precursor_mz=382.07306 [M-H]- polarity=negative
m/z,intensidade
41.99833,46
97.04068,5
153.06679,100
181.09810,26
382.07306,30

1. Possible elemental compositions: C12H24ClF2NO4S2 (0.0 ppm), C17H19Cl2N3O3 (0.0 ppm), C24H9N5O (-1.0 ppm), C8H14F5N7O3S (+1.1 ppm), C14H15F2N7S2 (+1.3 ppm); 76 CHNOPSFCl formulas within 5 ppm
2. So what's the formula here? C17H19Cl2N3O3
3. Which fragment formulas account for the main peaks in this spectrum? 181.09810 C9H13N2O2-; 153.06679 C7H9N2O2-; 41.99833 CNO-
4. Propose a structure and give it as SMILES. CC(C(=O)NCc1ccc(Cl)cc1Cl)N1C(=O)NC2(CCCC2)C1=O
5. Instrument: Orbitrap ID-X, MSn scans merged into one pseudo-MS2
6. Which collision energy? merged NCE 20/40/45/60
